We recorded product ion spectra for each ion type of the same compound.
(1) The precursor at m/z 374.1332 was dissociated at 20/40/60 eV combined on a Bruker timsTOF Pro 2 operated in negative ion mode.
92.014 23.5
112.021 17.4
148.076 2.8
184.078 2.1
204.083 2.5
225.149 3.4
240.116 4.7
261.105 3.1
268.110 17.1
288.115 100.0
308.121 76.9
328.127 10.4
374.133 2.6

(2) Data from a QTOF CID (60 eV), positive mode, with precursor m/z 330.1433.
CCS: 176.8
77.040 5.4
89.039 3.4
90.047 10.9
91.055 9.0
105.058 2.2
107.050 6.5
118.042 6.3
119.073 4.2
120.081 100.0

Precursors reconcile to 329.1350 from 374.1332 as [M+HCOO]-, 329.1360 from 330.1433 as [M+H]+.
1. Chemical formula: C15H18F3N3O2
2. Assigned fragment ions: from the [M+HCOO]- precursor, 328.127 C15H17F3N3O2-, 308.121 C15H16F2N3O2-, 288.115 C15H15FN3O2-, 112.021 C5H3FNO-, 92.014 C5H2NO-
3. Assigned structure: CNC(=O)c1ccc(CN2CC(C(N)=O)C(C(F)(F)F)C2)cc1
